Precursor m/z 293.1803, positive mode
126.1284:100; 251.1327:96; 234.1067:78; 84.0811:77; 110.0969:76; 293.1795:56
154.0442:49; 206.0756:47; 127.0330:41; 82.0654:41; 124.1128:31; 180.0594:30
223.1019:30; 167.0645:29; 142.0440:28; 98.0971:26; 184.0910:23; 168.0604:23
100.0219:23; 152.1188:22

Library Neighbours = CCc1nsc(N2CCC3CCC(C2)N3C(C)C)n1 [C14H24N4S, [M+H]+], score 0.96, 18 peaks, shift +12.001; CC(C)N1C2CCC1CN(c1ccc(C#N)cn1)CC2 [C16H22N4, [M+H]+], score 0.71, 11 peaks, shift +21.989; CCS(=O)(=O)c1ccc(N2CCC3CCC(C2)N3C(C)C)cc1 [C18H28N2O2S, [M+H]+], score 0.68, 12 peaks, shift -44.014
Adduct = [M+H]+
Formula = C15H24N4S
Smiles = CC(C)N1C2CCC1CN(c1nc(C3CC3)ns1)CC2
Name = 3-(3-cyclopropyl-1,2,4-thiadiazol-5-yl)-9-(propan-2-yl)-3,9-diazabicyclo[4.2.1]nonane
Instrument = Bruker timsTOF Pro 2
Collision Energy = 40 eV
Ccs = 165.1
